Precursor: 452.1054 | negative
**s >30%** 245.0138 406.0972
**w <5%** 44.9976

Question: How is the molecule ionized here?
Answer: [M+HCOO]-
Question: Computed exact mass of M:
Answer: 407.1070
Question: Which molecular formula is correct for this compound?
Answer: C19H22ClN3O3S
Question: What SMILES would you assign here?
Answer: O=C(NCCCc1ccccc1)Nc1ccc(Cl)c(N2CCCS2(=O)=O)c1
Question: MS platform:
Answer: Orbitrap ID-X
Question: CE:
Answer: NCE 20%
